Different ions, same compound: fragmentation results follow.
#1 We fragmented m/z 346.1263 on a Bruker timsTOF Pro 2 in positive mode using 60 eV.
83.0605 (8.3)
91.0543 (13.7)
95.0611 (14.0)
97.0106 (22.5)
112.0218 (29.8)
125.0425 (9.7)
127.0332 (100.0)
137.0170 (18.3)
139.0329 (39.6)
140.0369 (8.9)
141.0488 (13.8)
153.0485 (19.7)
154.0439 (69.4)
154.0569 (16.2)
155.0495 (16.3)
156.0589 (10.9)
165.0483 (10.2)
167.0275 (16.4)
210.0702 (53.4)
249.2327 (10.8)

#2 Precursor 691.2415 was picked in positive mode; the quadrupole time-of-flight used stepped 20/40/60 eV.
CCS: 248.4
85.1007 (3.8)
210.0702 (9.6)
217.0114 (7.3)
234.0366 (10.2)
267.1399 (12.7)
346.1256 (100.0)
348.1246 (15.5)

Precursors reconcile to 345.1190 from 346.1263 as [M+H]+; 345.1171 from 691.2415 as [2M+H]+.
Formula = C14H23N3O3S2
Fragments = from the [M+H]+ precursor, 210.0702 C9H12N3OS+; 154.0439 C6H8N3S+; 139.0329 C6H7N2S+; 127.0332 C5H7N2S+; 112.0218 C5H6NS+
Smiles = CC(C(=O)N1CCc2nc(NS(C)(=O)=O)sc2C1)C(C)(C)C
Name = N-[5-(2,3,3-trimethylbutanoyl)-4H,5H,6H,7H-[1,3]thiazolo[5,4-c]pyridin-2-yl]methanesulfonamide
